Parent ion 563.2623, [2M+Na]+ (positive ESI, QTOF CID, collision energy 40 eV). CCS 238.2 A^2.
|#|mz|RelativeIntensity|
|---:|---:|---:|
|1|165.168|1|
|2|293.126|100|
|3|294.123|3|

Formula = C16H18N2O2
